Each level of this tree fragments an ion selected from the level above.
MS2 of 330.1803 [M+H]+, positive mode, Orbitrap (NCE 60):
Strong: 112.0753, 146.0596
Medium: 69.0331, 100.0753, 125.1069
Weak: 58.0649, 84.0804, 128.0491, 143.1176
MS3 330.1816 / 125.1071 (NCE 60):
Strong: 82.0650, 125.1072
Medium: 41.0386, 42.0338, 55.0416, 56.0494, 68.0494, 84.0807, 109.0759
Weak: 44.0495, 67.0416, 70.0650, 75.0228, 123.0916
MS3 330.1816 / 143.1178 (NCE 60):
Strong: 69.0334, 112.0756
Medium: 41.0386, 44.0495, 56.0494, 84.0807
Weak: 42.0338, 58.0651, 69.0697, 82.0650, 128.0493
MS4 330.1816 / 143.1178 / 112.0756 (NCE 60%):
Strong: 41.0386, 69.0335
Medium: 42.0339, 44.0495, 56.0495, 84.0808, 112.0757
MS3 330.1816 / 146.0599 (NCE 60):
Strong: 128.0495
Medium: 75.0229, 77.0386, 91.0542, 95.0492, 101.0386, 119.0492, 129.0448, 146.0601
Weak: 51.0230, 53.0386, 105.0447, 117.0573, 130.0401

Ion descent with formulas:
C18H24N3O3+, minus C11H11NO3 gives C7H13N2+
C18H24N3O3+, minus C11H9NO2 gives C7H15N2O+, minus CH5N gives C6H10NO+
C18H24N3O3+, minus C9H16N2O2 gives C9H8NO+
formula: C18H23N3O3
smiles: CN(CCN1CCCC1=O)C(=O)CC1CC(=O)Nc2ccccc21
